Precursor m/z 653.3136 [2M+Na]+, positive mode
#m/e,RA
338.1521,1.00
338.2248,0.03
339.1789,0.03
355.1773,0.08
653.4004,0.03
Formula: C14H25N3O3S
Instrument: Bruker timsTOF Pro 2
Collision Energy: 20 eV
Ccs: 242.4
